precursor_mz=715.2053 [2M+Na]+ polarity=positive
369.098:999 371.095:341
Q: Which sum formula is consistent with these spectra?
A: C18H19ClN2O3
Q: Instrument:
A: Bruker timsTOF Pro 2
Q: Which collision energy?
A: 20/40/60 eV combined
Q: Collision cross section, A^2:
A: 277.5
